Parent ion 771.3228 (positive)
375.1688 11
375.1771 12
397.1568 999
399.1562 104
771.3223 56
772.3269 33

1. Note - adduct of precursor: [2M+Na]+
2. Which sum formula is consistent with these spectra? C20H26N2O3S
3. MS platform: Bruker timsTOF Pro 2
4. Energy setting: 20 eV
5. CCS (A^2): 277.6
